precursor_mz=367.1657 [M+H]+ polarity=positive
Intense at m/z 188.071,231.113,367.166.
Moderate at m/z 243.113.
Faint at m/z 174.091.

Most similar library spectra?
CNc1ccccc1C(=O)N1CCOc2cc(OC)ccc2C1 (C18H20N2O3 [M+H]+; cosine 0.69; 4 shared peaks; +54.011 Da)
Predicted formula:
C21H22N2O4
Peak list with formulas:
243.113 C14H15N2O2+; 231.113 C13H15N2O2+; 188.071 C11H10NO2+
Substructure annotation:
amide; lactam; methoxy; benzene ring
What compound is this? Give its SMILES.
COc1ccc2c(c1)OCCN(C(=O)c1ccc3c(c1)NC(=O)C3(C)C)C2
Which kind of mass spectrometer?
Bruker timsTOF Pro 2
Collision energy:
20 eV
Collision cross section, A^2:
192.8
